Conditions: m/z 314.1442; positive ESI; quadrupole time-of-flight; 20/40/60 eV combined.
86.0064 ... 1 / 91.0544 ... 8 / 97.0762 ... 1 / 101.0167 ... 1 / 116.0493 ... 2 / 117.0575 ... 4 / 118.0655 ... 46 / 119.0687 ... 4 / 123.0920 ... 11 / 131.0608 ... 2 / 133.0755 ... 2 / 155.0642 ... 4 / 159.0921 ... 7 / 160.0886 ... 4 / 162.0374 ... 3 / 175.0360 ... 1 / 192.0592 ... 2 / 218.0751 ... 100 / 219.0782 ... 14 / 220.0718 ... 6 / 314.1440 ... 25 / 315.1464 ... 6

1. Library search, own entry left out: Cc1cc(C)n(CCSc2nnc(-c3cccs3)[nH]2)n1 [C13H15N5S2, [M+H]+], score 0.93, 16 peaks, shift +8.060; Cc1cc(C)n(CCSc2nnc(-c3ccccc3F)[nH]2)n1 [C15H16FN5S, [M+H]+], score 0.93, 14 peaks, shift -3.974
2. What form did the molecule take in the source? [M+H]+
3. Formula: C16H19N5S
4. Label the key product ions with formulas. 218.0751 C11H12N3S+, 123.0920 C7H11N2+, 91.0544 C7H7+
5. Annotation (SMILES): Cc1ccc(-c2nnc(SCCn3nc(C)cc3C)[nH]2)cc1
